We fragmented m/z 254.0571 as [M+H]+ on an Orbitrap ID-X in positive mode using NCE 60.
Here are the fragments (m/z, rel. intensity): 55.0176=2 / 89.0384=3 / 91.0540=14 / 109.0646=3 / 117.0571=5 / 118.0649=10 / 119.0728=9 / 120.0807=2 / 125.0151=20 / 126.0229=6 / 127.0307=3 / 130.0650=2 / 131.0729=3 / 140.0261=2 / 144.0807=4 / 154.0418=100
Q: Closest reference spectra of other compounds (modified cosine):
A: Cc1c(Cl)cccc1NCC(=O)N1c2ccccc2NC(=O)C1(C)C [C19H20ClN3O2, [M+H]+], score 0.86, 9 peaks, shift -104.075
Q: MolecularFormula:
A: C12H12ClNO3
Q: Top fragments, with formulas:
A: 154.0418 C8H9ClN+; 125.0151 C7H6Cl+; 91.0540 C7H7+
Q: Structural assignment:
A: Cc1ccc(Cl)cc1N1CC(C(=O)O)CC1=O
